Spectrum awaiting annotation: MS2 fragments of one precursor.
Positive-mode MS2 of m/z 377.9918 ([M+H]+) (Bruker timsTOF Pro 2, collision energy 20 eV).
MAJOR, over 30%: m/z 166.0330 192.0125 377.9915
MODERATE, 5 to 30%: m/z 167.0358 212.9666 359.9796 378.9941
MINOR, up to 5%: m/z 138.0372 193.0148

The [M+H]+ assignment implies a neutral mass of 377.9918 - 1.0073 = 376.9845 Da.
Allowing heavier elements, C15H12BrN3O2S fits at +3.1 ppm (RDBE 11).
Identify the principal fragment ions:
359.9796 C15H11BrN3OS+, loss of water (H2O)
212.9666 C7H6BrN2O+, loss of C8H7NOS
166.0330 C8H8NOS+, loss of C7H5BrN2O
Rough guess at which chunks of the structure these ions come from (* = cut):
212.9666 *C(=O)Nc1ncc(C)cc1Br
166.0330 *c1nc(-c2ccco2)sc1C
Name: N-(3-bromo-5-methylpyridin-2-yl)-2-(furan-2-yl)-5-methyl-1,3-thiazole-4-carboxamide; Formula: C15H12BrN3O2S; SMILES: Cc1cnc(NC(=O)c2nc(-c3ccco3)sc2C)c(Br)c1
